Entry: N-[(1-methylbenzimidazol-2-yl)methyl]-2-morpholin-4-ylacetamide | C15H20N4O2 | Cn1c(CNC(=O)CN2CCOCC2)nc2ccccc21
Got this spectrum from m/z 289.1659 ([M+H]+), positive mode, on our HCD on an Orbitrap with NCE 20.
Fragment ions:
289.166 100 C15H21N4O2+
100.076 97 C5H10NO+
160.087 18 C9H10N3+
202.097 12 C11H12N3O+
174.103 3 C10H12N3+
162.103 2 C9H12N3+
145.076 2 C9H9N2+
